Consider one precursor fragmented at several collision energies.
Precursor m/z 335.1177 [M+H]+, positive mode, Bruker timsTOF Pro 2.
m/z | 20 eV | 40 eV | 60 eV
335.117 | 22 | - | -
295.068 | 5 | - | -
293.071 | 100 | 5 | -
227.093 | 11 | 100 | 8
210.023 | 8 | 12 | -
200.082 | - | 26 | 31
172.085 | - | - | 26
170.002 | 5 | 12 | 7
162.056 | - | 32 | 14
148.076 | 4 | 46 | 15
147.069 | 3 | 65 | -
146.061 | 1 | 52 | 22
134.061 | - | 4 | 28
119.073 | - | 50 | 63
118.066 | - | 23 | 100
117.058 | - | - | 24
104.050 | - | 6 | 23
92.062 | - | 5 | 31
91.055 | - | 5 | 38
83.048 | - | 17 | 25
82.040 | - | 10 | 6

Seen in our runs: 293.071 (C12H13N4O3S+) tops the low-energy scan, 118.066 (C8H8N+) tops the high-energy scan.
FRAGMENTS: 293.071 C12H13N4O3S+, 210.023 C9H8NO3S+, 170.002 C5H4N3O2S+, 148.076 C9H10NO+, 146.061 C9H8NO+, 134.061 C8H8NO+, 119.073 C8H9N+, 118.066 C8H8N+
FORMULA: C15H18N4O3S
SMILES: CC(C)n1nccc1NS(=O)(=O)c1ccc2c(c1)CCC(=O)N2
